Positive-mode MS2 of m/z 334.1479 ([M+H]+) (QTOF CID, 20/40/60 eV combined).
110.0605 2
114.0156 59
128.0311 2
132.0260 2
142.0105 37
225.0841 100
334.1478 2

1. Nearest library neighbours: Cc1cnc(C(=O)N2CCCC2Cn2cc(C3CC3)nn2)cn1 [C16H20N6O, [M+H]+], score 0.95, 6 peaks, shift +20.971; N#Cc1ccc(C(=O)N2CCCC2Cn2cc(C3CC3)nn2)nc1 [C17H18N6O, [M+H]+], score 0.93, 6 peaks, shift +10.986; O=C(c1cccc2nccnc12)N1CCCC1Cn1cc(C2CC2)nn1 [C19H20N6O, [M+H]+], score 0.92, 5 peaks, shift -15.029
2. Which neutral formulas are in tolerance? C16H17F2N5O (+1.5 ppm), C8H21F2N7O3S (+3.5 ppm), C11H24FNO9 (-8.7 ppm); 46 CHNOPSFCl formulas within 10 ppm
3. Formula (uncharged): C16H17F2N5O
4. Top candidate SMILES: O=C(c1ncc(F)cc1F)N1CCCC1Cn1cc(C2CC2)nn1
